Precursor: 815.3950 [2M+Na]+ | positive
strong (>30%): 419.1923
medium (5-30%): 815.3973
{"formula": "C21H27F3N2O2", "rdbe": "8", "instrument": "Bruker timsTOF Pro 2", "collision_energy": "20 eV", "ccs": "267.9"}
